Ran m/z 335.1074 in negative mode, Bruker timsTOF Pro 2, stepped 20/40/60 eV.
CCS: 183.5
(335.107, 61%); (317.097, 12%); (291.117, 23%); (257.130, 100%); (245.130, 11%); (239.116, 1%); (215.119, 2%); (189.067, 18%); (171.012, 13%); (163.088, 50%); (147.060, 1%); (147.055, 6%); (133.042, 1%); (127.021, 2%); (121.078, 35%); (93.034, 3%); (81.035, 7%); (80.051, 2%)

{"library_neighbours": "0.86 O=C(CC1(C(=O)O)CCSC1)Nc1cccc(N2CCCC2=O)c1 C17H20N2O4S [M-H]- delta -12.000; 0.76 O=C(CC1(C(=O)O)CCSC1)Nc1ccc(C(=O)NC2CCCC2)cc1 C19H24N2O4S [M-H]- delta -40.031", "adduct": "[M-H]-", "formula": "C16H20N2O4S", "smiles": "CC(=O)Nc1cc(NC(=O)CC2(C(=O)O)CCSC2)ccc1C"}
